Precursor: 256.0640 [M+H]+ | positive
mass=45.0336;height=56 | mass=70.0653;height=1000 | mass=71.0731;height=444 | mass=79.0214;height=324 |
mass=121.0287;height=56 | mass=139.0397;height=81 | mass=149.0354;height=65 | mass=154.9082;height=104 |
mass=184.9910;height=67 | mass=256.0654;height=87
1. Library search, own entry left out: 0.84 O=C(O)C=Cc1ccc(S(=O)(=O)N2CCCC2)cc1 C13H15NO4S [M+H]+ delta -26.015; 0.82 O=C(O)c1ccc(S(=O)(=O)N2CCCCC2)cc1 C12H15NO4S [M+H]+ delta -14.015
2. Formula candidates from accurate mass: C11H13NO4S (+0.8 ppm), C9H15F2NOS2 (+1.6 ppm), C6H14ClN5O2S (+4.1 ppm), C6H8F3N5O3 (-4.7 ppm); 11 CHNOPSFCl formulas within 5 ppm
3. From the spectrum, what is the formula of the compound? C11H13NO4S
4. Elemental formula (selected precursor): C11H14NO4S+
5. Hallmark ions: 70.0653 = pyrrolinium (proline/pyrrolidine immonium)
6. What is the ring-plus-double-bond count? 6
7. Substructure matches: carboxylic acid; sulfonamide; benzene ring; pyrrolidine
8. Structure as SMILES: O=C(O)c1cccc(S(=O)(=O)N2CCCC2)c1
9. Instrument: Orbitrap ID-X
10. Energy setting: NCE 30%
